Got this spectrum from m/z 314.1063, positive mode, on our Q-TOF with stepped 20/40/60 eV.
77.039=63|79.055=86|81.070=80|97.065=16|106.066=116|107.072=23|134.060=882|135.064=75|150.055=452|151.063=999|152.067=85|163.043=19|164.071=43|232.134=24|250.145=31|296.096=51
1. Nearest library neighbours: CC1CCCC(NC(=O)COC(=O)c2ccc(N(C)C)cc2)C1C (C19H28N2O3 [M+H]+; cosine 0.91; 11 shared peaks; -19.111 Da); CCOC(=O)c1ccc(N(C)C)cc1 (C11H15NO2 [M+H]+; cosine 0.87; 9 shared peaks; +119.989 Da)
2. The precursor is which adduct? [M+H]+
3. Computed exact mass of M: 313.0984
4. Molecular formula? C14H19NO5S
5. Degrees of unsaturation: 6
6. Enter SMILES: CN(c1ccc(C(=O)O)cc1)S(=O)(=O)CC1CCCCO1
